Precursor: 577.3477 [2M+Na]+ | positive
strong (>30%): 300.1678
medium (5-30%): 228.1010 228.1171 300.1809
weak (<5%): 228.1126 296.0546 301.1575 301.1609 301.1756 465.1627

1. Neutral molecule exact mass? 277.1790
2. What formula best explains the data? C15H23N3O2
3. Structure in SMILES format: C1C(NC(=O)c2n[nH]c3c2CCC3)C(C)(C)C1(C)OC
4. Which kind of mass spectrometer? Bruker timsTOF Pro 2
5. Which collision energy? 60 eV
6. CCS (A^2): 260.7
